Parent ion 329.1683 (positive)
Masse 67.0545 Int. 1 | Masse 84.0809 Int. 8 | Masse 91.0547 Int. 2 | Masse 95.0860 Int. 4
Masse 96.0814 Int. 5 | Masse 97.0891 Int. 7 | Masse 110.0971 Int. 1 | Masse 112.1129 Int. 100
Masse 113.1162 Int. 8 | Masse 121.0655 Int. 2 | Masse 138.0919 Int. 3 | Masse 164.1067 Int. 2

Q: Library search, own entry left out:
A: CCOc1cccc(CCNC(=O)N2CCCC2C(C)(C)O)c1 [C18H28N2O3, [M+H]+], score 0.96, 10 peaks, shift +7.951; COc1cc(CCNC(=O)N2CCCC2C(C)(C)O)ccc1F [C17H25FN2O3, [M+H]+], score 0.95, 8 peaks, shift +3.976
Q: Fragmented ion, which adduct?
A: [M+H]+
Q: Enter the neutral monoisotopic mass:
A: 328.1598
Q: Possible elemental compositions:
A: C17H26FO3P (+2.0 ppm), C16H22F2N2O3 (+3.6 ppm), C13H27Cl2FN4 (+4.1 ppm), C9H25N6O5P (-4.2 ppm), C15H30ClFO2S (-8.8 ppm); 43 CHNOPSFCl formulas within 10 ppm
Q: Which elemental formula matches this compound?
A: C16H22F2N2O3
Q: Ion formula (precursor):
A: C16H23F2N2O3+
Q: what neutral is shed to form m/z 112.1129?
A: C9H9F2NO3
Q: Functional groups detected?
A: alcohol, urea, benzene ring, pyrrolidine, aryl fluoride
Q: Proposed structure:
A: CC(C)(O)C1CCCN1C(=O)NCCOc1ccc(F)cc1F
Q: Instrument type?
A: Bruker timsTOF Pro 2
Q: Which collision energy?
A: 40 eV
Q: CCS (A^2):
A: 175.7
